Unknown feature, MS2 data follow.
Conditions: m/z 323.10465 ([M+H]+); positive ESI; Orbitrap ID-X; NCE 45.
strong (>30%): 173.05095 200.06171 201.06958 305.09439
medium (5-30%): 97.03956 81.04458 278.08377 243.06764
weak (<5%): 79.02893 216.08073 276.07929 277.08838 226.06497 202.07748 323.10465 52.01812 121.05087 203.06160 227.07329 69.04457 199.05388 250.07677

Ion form [M+H]+; neutral M computed as 323.10465 - 1.0073 = 322.0974.
Within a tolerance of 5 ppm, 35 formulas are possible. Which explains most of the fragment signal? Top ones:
C9H19N6O3PS -1.0 ppm, 99%
C16H11FN6O -1.4 ppm, 99%
C10H19ClN6O2S -1.5 ppm, 99%
C13H12F2N6O2 -5.0 ppm, 81%
Result: C16H11FN6O (-1.4 ppm, RDBE 14). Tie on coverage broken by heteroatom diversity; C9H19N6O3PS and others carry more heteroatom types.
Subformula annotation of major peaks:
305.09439 C16H10FN6+, loss of water (H2O)
243.06764 C12H8FN4O+, loss of C4H4N2
200.06171 C11H7FN3+, loss of C5H5N3O
81.04458 C4H5N2+, loss of C12H7FN4O
79.02893 C4H3N2+, loss of C12H9FN4O
Substructure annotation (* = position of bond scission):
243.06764 *C(=O)NNc1nc2cc(F)ccc2n2cccc12
200.06171 *Nc1nc2cc(F)ccc2n2cccc12
81.04458 *c1cnccn1
79.02893 *c1cnccn1
Annotation: N(Nc1nc2cc(F)ccc2n2cccc12)C(=O)c1cnccn1, C16H11FN6O
Molecule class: Benzodiazines
